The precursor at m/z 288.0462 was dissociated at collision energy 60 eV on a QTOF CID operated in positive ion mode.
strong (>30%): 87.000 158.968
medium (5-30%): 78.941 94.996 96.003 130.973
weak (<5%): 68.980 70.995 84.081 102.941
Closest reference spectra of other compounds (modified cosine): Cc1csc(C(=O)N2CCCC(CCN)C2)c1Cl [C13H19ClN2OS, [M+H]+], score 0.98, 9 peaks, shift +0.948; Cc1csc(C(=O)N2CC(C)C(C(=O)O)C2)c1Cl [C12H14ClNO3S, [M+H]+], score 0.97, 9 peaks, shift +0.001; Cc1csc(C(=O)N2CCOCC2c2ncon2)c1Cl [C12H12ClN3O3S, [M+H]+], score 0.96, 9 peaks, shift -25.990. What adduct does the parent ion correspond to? [M+H]+. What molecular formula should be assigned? C12H14ClNO3S. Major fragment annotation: 158.968 C6H4ClOS+, 130.973 C5H4ClS+, 94.996 C5H3S+. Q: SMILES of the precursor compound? Cc1csc(C(=O)N(C2CC2)C(C)C(=O)O)c1Cl.
